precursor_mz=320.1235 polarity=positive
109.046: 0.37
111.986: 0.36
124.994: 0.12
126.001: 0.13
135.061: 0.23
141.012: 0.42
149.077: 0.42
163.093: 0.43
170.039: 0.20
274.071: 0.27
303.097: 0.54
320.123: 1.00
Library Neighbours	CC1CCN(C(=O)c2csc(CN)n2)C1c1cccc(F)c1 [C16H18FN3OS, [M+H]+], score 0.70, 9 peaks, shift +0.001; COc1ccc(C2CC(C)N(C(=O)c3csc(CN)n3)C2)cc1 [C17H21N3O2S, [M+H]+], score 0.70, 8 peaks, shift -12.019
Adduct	[M+H]+
Formula	C16H18FN3OS
Rdbe	9
Smiles	CC1CC(c2cccc(F)c2)N(C(=O)c2csc(CN)n2)C1
Instrument	Bruker timsTOF Pro 2
Collision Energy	stepped 20/40/60 eV
Ccs	171.8
